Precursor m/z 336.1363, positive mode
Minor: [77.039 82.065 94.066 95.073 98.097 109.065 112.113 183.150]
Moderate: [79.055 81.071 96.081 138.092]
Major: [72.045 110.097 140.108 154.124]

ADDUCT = [M+H]+
CANDIDATE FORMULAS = C14H20F3N3OS (+3.3 ppm), C12H17N9OS (+4.0 ppm), C15H26ClNO3S (-9.5 ppm), C9H23FN3O7P (+9.7 ppm), C14H17F4N3O2 (+9.9 ppm); 60 CHNOPSFCl formulas within 10 ppm
FORMULA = C14H20F3N3OS
FRAGMENTS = 154.124 C9H16NO+; 140.108 C8H14NO+; 138.092 C8H12NO+; 110.097 C7H12N+; 96.081 C6H10N+; 81.071 C6H9+; 79.055 C6H7+; 72.045 C3H6NO+
SMILES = CN(C)C(=O)CC1CCN(Cc2ncc(C(F)(F)F)s2)CC1
NAME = N,N-dimethyl-2-(1-{[5-(trifluoromethyl)-1,3-thiazol-2-yl]methyl}piperidin-4-yl)acetamide
INSTRUMENT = Bruker timsTOF Pro 2
COLLISION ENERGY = 60 eV
CCS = 173.1
